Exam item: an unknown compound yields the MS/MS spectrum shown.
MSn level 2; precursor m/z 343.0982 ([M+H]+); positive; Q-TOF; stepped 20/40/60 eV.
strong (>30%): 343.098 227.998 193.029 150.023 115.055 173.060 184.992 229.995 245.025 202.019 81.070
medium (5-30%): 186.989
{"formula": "C16H20Cl2N2O2", "smiles": "O=C(NC1CCCOCC1)N1CCc2c(Cl)cc(Cl)cc2C1"}
